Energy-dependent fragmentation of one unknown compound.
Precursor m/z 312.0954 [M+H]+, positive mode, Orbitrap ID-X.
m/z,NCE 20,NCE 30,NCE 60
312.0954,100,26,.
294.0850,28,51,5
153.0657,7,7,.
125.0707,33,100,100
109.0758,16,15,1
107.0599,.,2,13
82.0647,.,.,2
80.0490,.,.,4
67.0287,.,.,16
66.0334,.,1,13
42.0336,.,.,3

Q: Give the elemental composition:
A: C14H12F3N3O2
Q: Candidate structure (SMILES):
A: Cc1cc(C)nc(C(=O)Nc2ccc(OC(F)(F)F)cc2)n1
